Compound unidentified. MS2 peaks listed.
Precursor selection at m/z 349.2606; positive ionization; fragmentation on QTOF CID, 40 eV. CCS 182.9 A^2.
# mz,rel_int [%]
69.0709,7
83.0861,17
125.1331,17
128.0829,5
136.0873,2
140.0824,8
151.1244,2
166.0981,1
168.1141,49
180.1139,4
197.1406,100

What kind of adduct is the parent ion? [M+H]+
Propose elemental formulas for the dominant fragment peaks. 197.1406 C9H17N4O+; 180.1139 C9H14N3O+; 168.1141 C8H14N3O+; 140.0824 C6H10N3O+; 128.0829 C5H10N3O+; 125.1331 C9H17+; 83.0861 C6H11+; 69.0709 C5H9+
If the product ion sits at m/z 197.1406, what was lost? C10H16O
Which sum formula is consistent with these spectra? C19H32N4O2
Can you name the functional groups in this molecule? amide, alcohol, piperidine
Write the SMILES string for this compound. CC(C)CC1(C(=O)N2CCCC(c3nnc(CO)n3C)C2)CCCC1
